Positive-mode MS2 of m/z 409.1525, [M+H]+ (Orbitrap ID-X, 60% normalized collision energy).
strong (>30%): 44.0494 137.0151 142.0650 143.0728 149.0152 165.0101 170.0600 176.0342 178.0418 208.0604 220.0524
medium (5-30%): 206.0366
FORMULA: C20H25ClN2O5
CLASS: Organoheterocyclic compounds > Pyridines and derivatives > Hydropyridines
GROUPS: ester, methoxy, primary amine, benzene ring, aryl chloride
SMILES: CCOC(=O)C1=C(COCCN)NC(C)=C(C(=O)OC)C1c1ccccc1Cl
NAME: Levamlodipine
